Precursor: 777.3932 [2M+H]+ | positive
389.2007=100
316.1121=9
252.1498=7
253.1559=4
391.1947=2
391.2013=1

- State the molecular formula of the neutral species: C20H28N4O2S
- Deduced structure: CCN(CC)S(=O)(=O)c1ccc2c(c1)CCN2Cc1cc2n(n1)CCCC2
- Instrument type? Bruker timsTOF Pro 2
- CE: 20 eV
- Collision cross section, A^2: 280.8
